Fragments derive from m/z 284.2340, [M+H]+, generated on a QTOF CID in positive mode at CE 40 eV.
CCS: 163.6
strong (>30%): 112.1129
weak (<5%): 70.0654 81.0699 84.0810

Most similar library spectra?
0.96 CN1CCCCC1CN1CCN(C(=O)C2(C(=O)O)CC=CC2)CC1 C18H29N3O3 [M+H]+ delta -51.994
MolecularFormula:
C15H29N3O2
Parent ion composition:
C15H30N3O2+
Product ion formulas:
112.1129 C7H14N+, 84.0810 C5H10N+
Top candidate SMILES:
C1CN(CC2CCCCN2C)CCN1C(=O)C(C)(C)O
